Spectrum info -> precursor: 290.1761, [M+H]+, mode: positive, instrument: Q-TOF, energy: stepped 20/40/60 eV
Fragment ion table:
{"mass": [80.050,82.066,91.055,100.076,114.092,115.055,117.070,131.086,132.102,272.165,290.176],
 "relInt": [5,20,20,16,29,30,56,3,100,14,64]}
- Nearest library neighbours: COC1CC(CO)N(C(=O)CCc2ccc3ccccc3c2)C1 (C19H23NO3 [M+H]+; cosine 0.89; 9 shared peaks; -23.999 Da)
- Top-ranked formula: C17H23NO3
- Mass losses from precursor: H2O (water) to 272.165
- Compound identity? 1-[(2S,4S)-2-(hydroxymethyl)-4-methoxypyrrolidin-1-yl]-5-phenylpent-4-en-1-one
- Structure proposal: COC1CC(CO)N(C(=O)CCC=Cc2ccccc2)C1
